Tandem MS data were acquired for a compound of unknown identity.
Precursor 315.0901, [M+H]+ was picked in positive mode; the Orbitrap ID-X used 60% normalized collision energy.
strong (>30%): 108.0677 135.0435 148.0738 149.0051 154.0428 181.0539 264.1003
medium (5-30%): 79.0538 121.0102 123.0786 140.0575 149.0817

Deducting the [M+H]+ adduct from the precursor gives 315.0901 - 1.0073 = 314.0828 Da.
32 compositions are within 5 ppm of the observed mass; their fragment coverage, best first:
C15H14N4O2S -2.9 ppm, 100%
C12H12F2N4O4 +0.5 ppm, 80%
C10H15ClN8S -0.2 ppm, 79%
C7H13ClF2N8O2 +3.2 ppm, 76%
C7H16ClFN8OS -3.9 ppm, 76%
Selected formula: C15H14N4O2S (error -2.9 ppm, RDBE 11).
Formulas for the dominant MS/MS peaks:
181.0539 C7H9N4S+, loss of C8H6O2
149.0817 C7H9N4+, loss of C8H6O2S
149.0051 C8H5OS+, loss of C7H10N4O
148.0738 C7H8N4+, loss of C8H7O2S
135.0435 C8H7O2+, loss of C7H8N4S
121.0102 C7H5S+, loss of C8H10N4O2
79.0538 C6H7+, loss of C9H8N4O2S
Output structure Cc1cc(C)n2nc(SCc3ccccc3C(=O)O)nc2n1, formula C15H14N4O2S.
